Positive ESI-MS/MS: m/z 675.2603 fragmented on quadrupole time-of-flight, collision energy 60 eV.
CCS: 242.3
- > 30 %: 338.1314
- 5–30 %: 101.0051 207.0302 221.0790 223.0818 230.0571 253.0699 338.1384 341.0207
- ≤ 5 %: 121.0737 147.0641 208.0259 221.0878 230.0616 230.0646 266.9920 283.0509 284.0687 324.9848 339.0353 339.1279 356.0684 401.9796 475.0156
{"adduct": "[2M+H]+", "formula": "C14H14F3N7", "fragments": "253.0699 C11H8F3N4+", "smiles": "Cc1cc(N2CCC(c3ncc[nH]3)C2)n2nc(C(F)(F)F)nc2n1"}
